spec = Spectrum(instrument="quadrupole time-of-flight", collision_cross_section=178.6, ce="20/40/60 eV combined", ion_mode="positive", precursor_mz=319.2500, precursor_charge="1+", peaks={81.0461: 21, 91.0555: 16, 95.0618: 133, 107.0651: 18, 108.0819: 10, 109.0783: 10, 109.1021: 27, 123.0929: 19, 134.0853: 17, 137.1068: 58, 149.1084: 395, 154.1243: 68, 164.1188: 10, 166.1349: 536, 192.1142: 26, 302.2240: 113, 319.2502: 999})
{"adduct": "[M+H]+", "formula": "C18H30N4O", "smiles": "CC1(C)Cc2[nH]ncc2CN(C(=O)C2CCCCCCC2N)C1", "name": "2-{7,7-dimethyl-1H,4H,5H,6H,7H,8H-pyrazolo[4,3-c]azepine-5-carbonyl}cyclooctan-1-amine"}
